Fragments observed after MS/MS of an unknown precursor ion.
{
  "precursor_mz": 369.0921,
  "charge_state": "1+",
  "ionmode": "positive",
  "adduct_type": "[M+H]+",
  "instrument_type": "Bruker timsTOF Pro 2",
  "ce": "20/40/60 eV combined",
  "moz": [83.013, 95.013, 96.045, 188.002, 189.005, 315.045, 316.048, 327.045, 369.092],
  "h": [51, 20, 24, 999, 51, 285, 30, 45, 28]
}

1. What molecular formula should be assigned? C16H17FN2O5S
2. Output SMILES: CNS(=O)(=O)c1cc(C(=O)Nc2cc(F)ccc2OCC2CC2)co1
